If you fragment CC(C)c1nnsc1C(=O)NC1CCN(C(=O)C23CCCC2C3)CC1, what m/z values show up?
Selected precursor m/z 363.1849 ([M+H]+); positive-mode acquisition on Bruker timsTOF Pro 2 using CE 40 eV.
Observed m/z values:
77.0387;4
79.0543;27
81.0700;100
84.0807;3
99.0264;2
109.0650;74
127.0213;2
153.0663;6
Collision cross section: 194.8
